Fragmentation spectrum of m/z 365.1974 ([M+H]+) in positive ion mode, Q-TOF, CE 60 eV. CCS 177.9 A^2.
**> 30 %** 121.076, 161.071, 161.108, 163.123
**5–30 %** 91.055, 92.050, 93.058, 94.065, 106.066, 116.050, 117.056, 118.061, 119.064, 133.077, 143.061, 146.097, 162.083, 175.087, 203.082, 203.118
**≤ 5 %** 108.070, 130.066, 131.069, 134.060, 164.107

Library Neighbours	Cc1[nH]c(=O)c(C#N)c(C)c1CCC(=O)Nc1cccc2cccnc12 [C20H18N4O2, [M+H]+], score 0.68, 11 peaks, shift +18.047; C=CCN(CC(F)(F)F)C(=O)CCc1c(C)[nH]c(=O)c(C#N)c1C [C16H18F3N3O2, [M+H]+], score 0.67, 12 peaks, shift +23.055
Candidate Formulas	C21H24N4O2 (+0.5 ppm), C21H32OS2 (+1.8 ppm), C19H34Cl2O2 (-9.5 ppm); 48 CHNOPSFCl formulas within 10 ppm
Formula	C21H24N4O2
Precursor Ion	C21H25N4O2+
Fragments	163.123 C10H15N2+, 161.108 C10H13N2+, 161.071 C9H9N2O+
Smiles	Cc1[nH]c(=O)c(C#N)c(C)c1CCC(=O)Nc1cccc(N2CCCC2)c1
Name	3-(5-cyano-2,4-dimethyl-6-oxo-1,6-dihydropyridin-3-yl)-N-[3-(pyrrolidin-1-yl)phenyl]propanamide
